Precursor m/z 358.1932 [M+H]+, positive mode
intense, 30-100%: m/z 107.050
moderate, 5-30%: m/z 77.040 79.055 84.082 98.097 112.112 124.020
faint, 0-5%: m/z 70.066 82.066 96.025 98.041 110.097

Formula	C20H24FN3O2
Smiles	CCN1CCCC1CN(Cc1ccc(O)cc1)C(=O)c1ccncc1F
Instrument	Bruker timsTOF Pro 2
Collision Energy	60 eV
Ccs	183.2
